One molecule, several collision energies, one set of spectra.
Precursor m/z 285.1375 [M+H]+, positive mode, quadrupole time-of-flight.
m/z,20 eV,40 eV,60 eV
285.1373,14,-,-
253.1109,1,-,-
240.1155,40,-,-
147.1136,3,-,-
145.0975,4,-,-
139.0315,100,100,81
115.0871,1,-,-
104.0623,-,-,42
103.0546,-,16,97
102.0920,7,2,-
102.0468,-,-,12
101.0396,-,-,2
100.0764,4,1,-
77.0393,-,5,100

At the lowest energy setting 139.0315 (C8H8Cl+) is the base peak; at the highest, 77.0393 (C6H5+) is.
fragments: 240.1155 C13H19ClNO+; 139.0315 C8H8Cl+; 104.0623 C8H8+; 103.0546 C8H7+; 102.0468 C8H6+; 77.0393 C6H5+
formula: C14H21ClN2O2
smiles: c1(CN(CCOC)C(C)C(N)=O)ccc(C)c(Cl)c1
